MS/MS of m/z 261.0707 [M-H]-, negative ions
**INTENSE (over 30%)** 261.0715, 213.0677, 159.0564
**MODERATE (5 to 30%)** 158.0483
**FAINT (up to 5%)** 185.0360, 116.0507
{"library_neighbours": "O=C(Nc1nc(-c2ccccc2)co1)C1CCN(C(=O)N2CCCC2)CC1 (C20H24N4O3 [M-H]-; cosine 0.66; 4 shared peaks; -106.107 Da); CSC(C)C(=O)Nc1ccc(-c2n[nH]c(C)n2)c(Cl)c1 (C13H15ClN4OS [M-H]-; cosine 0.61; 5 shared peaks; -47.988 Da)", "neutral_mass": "262.0776", "formula": "C13H14N2O2S", "fragments": "213.0677 C12H9N2O2-; 159.0564 C9H7N2O-; 158.0483 C9H6N2O-; 116.0507 C8H6N-", "neutral_losses": "CH4S (methanethiol) to 213.0677", "smiles": "CSCCC(=O)Nc1nc(-c2ccccc2)co1", "name": "3-(methylsulfanyl)-N-(4-phenyl-1,3-oxazol-2-yl)propanamide", "instrument": "Bruker timsTOF Pro 2", "collision_energy": "20 eV", "ccs": "165.2"}
